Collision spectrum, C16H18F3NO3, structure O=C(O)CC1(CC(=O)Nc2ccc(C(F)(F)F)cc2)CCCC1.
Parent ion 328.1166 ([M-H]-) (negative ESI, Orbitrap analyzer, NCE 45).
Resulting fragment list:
83.036/6
123.081/17
160.037/100
162.002/6
167.071/3
284.126/54
